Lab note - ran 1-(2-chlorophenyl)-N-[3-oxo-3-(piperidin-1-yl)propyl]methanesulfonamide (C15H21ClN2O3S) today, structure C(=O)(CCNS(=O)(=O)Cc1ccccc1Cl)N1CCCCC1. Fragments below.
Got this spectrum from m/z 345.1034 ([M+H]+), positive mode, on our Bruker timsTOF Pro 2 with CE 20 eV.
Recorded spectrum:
125.0156=0.80;128.1075=0.87;140.1072=0.21;154.0424=0.26;281.1421=1.00;345.1043=0.60
Ion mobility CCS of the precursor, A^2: 176.3
